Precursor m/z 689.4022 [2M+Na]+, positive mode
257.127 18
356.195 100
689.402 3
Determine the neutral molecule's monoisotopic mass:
333.2052
Assigned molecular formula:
C18H27N3O3
Which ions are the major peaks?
356.195 C18H27N3NaO3+; 257.127 C13H18N2NaO2+
What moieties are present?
amide, alcohol, piperidine, pyrrolidine
Canonical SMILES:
CC(C)c1[nH]ccc1C(=O)N1CCCC(O)(C(=O)N2CCCC2)C1
MS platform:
Bruker timsTOF Pro 2
Collision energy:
stepped 20/40/60 eV
Collision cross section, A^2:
259.9
